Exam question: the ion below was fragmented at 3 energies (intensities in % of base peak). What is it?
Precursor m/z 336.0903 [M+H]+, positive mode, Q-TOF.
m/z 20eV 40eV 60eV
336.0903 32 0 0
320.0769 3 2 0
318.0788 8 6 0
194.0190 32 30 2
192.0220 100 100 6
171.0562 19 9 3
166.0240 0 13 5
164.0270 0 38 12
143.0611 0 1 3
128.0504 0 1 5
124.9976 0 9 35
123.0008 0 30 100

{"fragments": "192.0220 C10H7ClNO+; 171.0562 C10H7N2O+; 164.0270 C9H7ClN+", "formula": "C19H14ClN3O", "smiles": "Cn1c(C(=O)Nc2cccc3cccnc23)c(Cl)c2ccccc21"}
